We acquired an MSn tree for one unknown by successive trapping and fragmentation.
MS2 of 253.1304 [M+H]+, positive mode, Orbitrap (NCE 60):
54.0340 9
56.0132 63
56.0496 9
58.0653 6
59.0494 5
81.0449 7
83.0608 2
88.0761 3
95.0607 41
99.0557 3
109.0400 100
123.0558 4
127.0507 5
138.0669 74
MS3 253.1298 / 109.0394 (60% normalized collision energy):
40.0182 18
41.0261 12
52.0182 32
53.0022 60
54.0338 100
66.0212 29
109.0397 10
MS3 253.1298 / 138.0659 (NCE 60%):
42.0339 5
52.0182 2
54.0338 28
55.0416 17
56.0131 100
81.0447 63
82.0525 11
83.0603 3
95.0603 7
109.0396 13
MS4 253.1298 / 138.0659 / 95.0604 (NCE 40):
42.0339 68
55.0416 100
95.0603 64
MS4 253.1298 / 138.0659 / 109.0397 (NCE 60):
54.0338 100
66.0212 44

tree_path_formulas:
C11H17N4O3+, minus C6H12N2O2 gives C5H5N2O+
C11H17N4O3+, minus C5H9NO2 gives C6H8N3O+, minus CHNO gives C5H7N2+
C11H17N4O3+, minus C5H9NO2 gives C6H8N3O+, minus CH3N gives C5H5N2O+
1. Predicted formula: C11H16N4O3
2. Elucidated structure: COCCN1CN(C(=O)c2ccnn2C)CC1=O
